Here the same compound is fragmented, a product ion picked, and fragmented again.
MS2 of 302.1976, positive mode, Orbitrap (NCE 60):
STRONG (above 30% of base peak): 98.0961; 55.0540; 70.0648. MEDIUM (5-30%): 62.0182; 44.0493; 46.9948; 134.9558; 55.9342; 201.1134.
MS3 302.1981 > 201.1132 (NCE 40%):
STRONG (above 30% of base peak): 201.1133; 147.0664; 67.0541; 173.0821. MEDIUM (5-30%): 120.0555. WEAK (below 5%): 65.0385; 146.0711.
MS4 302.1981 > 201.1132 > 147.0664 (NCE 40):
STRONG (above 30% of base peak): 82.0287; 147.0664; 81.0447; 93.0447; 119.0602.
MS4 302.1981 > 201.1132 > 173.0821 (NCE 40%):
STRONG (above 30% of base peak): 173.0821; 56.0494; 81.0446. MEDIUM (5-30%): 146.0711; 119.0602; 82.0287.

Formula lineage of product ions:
C16H24N5O+ -(C5H11NO)-> C11H13N4+ -(C4H6)-> C7H7N4+
C16H24N5O+ -(C5H11NO)-> C11H13N4+ -(C2H4)-> C9H9N4+
Q: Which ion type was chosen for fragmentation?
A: [M+H]+
Q: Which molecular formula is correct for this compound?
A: C16H23N5O
Q: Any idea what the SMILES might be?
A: c1cc2c(NC3CCN(CC4CCOC4)CC3)ncnn2c1
